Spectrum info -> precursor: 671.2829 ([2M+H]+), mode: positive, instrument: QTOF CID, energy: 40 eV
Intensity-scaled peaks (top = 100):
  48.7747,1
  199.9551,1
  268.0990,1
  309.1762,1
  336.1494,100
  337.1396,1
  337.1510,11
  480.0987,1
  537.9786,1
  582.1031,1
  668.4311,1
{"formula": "C18H17N5O2"}
